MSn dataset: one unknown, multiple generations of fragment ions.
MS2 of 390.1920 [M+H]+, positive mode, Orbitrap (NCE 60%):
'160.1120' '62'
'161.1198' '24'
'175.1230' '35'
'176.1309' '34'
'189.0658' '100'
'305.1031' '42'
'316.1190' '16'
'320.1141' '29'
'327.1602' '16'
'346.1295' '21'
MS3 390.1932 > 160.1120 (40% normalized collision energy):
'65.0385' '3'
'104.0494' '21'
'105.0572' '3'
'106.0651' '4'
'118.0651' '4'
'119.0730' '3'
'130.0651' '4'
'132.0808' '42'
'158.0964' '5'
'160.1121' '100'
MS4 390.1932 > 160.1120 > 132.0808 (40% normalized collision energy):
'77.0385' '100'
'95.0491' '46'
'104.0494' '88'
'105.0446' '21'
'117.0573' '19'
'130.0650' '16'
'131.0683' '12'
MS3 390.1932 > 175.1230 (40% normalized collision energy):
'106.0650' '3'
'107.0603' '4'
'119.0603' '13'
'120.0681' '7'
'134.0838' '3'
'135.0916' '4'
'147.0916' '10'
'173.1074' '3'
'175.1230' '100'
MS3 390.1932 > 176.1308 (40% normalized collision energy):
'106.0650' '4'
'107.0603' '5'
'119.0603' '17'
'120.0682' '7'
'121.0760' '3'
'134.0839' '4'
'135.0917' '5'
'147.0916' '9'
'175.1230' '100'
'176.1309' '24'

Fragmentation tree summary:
C22H24N5O2+ -(C11H10N4O2)-> C11H14N+ -(C2H4)-> C9H10N+
C22H24N5O2+ -(C11H9N3O2)-> C11H15N2+
C22H24N5O2+ -(C11H8N3O2)-> C11H16N2+
1. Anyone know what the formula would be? C22H23N5O2
2. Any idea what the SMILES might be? O=C(O)c1cccc(Nc2ccnc(Nc3ccc(N4CCCCC4)cc3)n2)c1
